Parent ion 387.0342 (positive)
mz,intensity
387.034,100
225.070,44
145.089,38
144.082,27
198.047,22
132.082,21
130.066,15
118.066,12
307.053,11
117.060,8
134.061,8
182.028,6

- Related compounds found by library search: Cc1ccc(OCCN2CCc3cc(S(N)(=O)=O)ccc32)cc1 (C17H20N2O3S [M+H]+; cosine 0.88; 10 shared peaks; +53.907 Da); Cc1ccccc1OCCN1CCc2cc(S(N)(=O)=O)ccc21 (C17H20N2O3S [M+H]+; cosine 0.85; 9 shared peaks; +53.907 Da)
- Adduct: [M+H]+
- Provide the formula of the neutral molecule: C16H16Cl2N2O3S
- Fragmentation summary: 225.070 C10H13N2O2S+, 182.028 C8H8NO2S+, 145.089 C10H11N+, 144.082 C10H10N+, 134.061 C8H8NO+, 132.082 C9H10N+, 130.066 C9H8N+, 118.066 C8H8N+
- The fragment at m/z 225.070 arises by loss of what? C6H4Cl2O
- Total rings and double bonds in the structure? 9
- Candidate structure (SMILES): NS(=O)(=O)c1ccc2c(c1)CCN2CCOc1c(Cl)cccc1Cl
- Instrument: Bruker timsTOF Pro 2
- Energy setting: 20/40/60 eV combined
- Collision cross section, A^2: 188.9
